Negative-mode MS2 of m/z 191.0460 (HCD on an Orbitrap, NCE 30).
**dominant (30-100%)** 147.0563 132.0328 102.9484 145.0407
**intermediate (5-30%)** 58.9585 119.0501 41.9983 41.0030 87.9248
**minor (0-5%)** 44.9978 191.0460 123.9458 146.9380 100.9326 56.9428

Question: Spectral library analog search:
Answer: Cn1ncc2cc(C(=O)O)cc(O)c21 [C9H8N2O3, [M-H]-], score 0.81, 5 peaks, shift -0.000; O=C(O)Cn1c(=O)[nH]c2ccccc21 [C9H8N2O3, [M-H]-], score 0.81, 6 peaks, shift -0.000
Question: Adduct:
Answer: [M-H]-
Question: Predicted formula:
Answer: C9H8N2O3
Question: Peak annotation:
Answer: 147.0563 C8H7N2O-, 145.0407 C8H5N2O-, 132.0328 C7H4N2O-, 41.9983 CNO-, 41.0030 C2HO-
Question: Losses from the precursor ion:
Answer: CO2 (carbon dioxide) to 147.0563, CH2O2 (formic acid (or H2O + CO)) to 145.0407
Question: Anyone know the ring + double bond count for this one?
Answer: 7
Question: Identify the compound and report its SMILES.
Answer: O=C(O)Cn1[nH]c2ccccc2c1=O
